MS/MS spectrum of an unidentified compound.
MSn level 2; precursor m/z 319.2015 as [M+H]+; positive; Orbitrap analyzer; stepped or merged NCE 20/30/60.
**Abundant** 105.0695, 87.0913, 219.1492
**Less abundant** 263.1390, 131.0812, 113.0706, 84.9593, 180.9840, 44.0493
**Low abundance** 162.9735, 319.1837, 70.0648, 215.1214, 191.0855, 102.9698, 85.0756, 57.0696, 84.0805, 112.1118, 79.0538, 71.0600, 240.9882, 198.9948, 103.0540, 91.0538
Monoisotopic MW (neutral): 318.1943
Which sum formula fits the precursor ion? C18H27N2O3+
Annotate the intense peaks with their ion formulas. 263.1390 C14H19N2O3+, 219.1492 C13H19N2O+, 131.0812 C5H11N2O2+, 113.0706 C5H9N2O+, 105.0695 C8H9+, 87.0913 C4H11N2+, 44.0493 C2H6N+
Observed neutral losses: C4H8 (butene) to 263.1390, C5H8O2 (C5H8O2 (Boc group as isobutene + CO2)) to 219.1492
Anyone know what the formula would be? C18H26N2O3
Which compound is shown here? tert-butyl 4-(2-o-tolylacetyl)piperazine-1-carboxylate
Proposed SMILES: Cc1ccccc1CC(=O)N1CCN(C(=O)OC(C)(C)C)CC1
